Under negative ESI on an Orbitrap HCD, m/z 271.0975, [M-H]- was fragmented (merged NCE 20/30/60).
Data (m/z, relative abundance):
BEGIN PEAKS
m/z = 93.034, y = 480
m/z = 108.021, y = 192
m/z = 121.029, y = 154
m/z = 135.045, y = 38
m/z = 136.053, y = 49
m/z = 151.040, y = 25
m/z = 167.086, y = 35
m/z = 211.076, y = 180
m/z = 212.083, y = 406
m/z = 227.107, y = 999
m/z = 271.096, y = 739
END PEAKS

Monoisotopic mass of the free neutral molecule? 272.1049. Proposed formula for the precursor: C16H15O4-. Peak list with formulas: 227.107 C15H15O2-; 212.083 C14H12O2-; 93.034 C6H5O-. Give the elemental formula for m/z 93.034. C6H5O-. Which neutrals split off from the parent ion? CO2 (carbon dioxide) to 227.107. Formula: C16H16O4. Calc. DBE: 9. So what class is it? Stilbenes. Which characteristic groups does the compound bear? carboxylic acid; phenol; methoxy; benzene ring. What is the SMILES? COc1cc(O)c(C(=O)O)c(CCc2ccccc2)c1.
